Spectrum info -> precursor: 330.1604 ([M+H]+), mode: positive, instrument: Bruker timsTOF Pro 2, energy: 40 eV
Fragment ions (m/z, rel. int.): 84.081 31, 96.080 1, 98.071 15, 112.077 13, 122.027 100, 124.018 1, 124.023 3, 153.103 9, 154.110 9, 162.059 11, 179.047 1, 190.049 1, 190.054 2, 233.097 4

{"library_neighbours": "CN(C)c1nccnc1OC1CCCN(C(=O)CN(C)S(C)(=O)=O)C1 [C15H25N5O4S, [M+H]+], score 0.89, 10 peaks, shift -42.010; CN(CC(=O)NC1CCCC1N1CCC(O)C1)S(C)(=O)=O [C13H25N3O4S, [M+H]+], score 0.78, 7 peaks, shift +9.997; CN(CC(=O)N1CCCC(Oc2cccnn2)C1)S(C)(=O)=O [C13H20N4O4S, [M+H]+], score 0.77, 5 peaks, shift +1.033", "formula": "C13H23N5O3S", "fragments": "122.027 C3H8NO2S+, 98.071 C4H8N3+, 84.081 C5H10N+", "smiles": "C1C(n2nc(C)nc2C)CCCN1C(=O)CN(C)S(C)(=O)=O"}
